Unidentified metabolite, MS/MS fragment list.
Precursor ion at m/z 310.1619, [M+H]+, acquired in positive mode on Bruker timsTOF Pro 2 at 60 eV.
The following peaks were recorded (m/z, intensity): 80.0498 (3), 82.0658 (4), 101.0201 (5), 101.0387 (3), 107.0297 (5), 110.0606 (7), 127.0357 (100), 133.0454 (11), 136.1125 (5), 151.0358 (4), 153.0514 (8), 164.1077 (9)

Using [M+H]+, the arithmetic 310.1619 - 1.0073 gives 309.1546 Da for M.
The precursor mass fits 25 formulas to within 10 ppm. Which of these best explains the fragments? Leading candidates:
C17H21F2NO2 +1.9 ppm, 97%
C11H23N3O7 +3.3 ppm, 68%
C10H18F3N7O +6.9 ppm, 78%
Selected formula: C17H21F2NO2 (error +1.9 ppm, RDBE 7).
The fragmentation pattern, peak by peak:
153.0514 C9H7F2+, loss of C8H15NO2
133.0454 C9H6F+, loss of C8H16FNO2
127.0357 C7H5F2+, loss of C10H17NO2
110.0606 C6H8NO+, loss of C11H14F2O
107.0297 C7H4F+, loss of C10H18FNO2
Structural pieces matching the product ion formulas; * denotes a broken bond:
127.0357 *Cc1cc(F)ccc1F
110.0606 *C(=O)N1CCC(*)CC1
Verdict: C1CC1(CO)C(=O)N1CCC(Cc2cc(F)ccc2F)CC1 (formula C17H21F2NO2).
